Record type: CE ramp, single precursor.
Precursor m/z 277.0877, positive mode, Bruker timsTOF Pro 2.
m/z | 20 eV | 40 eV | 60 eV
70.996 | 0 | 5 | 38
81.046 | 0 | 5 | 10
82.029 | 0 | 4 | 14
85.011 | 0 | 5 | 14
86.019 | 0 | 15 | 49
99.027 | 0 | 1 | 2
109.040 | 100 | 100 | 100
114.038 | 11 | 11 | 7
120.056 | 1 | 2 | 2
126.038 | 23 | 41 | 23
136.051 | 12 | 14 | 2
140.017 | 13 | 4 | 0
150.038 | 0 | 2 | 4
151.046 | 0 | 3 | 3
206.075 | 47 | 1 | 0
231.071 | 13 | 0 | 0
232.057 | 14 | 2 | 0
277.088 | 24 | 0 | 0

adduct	[M+H]+
fragments	126.038 C6H8NS+; 114.038 C5H8NS+
formula	C11H12N6OS
smiles	Cc1nc(Cn2nnc3c(cnn3C)c2=O)sc1C
name	3-[(4,5-dimethyl-1,3-thiazol-2-yl)methyl]-7-methyl-3H,4H,7H-pyrazolo[3,4-d][1,2,3]triazin-4-one
